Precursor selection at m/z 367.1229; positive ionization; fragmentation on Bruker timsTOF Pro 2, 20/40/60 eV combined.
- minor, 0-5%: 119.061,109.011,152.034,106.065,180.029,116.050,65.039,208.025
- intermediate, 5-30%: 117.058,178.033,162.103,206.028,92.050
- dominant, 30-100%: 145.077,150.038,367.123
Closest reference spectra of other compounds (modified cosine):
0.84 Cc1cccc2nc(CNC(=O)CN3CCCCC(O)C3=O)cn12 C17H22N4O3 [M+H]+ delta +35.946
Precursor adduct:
[M+H]+
Formula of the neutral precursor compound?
C19H18N4O2S
Inferred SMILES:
CC(NC(=O)CN1C(=O)CSc2ccccc21)c1nc2ccccc2[nH]1
